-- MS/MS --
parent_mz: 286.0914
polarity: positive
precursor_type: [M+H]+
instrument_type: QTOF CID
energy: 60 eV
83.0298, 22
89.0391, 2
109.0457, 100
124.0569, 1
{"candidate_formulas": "C13H14ClF2N3 (-1.1 ppm), C13H16FNO3S (+2.2 ppm), C13H19NO2S2 (-5.6 ppm); 27 CHNOPSFCl formulas within 10 ppm", "formula": "C13H16FNO3S", "fragments": "109.0457 C7H6F+", "smiles": "CC(=O)N(Cc1ccccc1F)C1CCS(=O)(=O)C1"}
